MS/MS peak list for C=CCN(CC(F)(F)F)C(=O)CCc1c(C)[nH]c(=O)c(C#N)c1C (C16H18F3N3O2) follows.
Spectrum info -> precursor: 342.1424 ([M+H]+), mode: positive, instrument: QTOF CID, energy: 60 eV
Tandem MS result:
ABUNDANT [over 30%]:
116.050,133.077,161.071 [C9H9N2O+],175.088
LESS ABUNDANT [5 to 30%]:
77.040,79.055,89.039,91.055,92.051,106.066,118.056,132.068 [C8H8N2+],142.054,143.061,147.056,148.063 [C8H8N2O+]
Ion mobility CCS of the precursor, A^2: 174.6
